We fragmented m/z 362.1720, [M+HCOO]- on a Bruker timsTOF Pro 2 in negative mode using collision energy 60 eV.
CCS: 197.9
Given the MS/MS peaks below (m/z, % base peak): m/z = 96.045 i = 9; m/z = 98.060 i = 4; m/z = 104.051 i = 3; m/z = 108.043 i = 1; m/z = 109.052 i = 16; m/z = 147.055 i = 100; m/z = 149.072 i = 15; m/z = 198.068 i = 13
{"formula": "C17H23N3O3", "rdbe": "8", "smiles": "c1(C(=O)NCc2c(CC)noc2CC)cccc(C(N)CO)c1"}
